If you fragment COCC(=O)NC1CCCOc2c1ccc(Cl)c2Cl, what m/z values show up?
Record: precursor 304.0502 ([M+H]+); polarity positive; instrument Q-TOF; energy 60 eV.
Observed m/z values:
75.0231; 44 "C6H3+" / 111.0000; 124 "C6H4Cl+" / 115.0550; 447 / 116.0621; 264 / 117.0699; 224 / 123.0003; 76 "C7H4Cl+" / 127.0550; 405 / 144.0579; 189 / 145.0653; 999 "C10H9O+" / 158.9771; 220 "C7H5Cl2+" / 165.0104; 93 "C9H6ClO+" / 174.9721; 158 "C7H5Cl2O+"
CCS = 164.1
